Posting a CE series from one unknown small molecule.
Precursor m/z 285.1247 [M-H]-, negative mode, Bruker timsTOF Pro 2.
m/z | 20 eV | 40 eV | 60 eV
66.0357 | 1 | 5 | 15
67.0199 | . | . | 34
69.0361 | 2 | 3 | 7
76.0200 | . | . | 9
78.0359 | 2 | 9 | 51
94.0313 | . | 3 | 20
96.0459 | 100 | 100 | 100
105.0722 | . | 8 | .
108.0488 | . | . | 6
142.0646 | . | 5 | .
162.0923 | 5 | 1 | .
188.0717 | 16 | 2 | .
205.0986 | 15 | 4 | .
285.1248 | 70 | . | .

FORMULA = C16H18N2O3
SMILES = c1c(C)ccc(C(=O)NCC(=O)NCc2ccco2)c1C
NAME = 2-[(2,4-dimethylphenyl)formamido]-N-[(furan-2-yl)methyl]acetamide
